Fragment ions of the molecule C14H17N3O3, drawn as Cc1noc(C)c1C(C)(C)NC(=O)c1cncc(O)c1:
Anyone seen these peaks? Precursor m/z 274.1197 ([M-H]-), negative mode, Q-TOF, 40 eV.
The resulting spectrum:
# Mass;Abundance (%);ion
82.0286;52;C4H4NO-
94.0296;87;C5H4NO-
119.0235;29;C6H3N2O-
217.0618;100;
244.0178;3;
